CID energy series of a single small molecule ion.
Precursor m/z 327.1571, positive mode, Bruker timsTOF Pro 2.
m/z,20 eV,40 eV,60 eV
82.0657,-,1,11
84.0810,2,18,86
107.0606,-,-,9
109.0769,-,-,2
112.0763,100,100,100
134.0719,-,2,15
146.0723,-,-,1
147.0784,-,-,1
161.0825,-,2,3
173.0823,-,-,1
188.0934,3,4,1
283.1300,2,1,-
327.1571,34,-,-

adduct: [M+H]+
fragments: 134.0719 C7H8N3+; 112.0763 C6H10NO+; 84.0810 C5H10N+; 82.0657 C5H8N+
formula: C16H18N6O2
smiles: Cc1cc(C)n2ncc(-c3noc(C4CCCC(=O)N4C)n3)c2n1
